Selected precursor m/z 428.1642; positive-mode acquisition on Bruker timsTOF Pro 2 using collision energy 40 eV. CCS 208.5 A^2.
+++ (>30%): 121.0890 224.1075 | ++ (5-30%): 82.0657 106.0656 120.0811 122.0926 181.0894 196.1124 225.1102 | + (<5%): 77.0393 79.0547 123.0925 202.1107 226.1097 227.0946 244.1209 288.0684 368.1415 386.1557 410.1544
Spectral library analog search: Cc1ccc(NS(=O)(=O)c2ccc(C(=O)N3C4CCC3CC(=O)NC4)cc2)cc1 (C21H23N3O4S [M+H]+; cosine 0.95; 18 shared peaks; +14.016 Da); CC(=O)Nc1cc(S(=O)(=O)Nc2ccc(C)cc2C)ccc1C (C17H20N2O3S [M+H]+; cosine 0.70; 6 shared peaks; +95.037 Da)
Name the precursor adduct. [M+H]+
Elemental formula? C22H25N3O4S
Annotate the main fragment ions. 244.1209 C14H16N2O2+, 121.0890 C8H11N+, 120.0811 C8H10N+, 106.0656 C7H8N+, 82.0657 C5H8N+
Rings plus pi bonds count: 12
State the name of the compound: N-(3,4-dimethylphenyl)-4-{4-oxo-3,9-diazabicyclo[4.2.1]nonane-9-carbonyl}benzene-1-sulfonamide
Proposed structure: O=C(c1ccc(S(=O)(=O)Nc2ccc(C)c(C)c2)cc1)N1C2CCC1CC(=O)NC2
